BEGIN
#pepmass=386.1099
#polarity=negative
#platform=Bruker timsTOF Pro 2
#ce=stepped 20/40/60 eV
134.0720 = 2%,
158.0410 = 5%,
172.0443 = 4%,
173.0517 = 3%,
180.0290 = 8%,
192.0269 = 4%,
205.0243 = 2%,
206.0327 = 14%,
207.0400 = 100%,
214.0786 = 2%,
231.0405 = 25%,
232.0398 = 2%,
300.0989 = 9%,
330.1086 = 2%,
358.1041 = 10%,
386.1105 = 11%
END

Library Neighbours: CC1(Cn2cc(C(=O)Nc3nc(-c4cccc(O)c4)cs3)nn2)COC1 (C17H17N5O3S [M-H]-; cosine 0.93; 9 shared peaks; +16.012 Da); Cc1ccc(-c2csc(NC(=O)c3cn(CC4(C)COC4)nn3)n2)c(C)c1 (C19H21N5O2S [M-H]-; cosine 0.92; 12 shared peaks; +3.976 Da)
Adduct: [M-H]-
Formula: C18H18FN5O2S
Groups: amide; benzene ring; thiazole; aryl fluoride
Smiles: C1(C)(Cn2cc(C(=O)Nc3nc(-c4ccc(F)cc4)c(C)s3)nn2)COC1
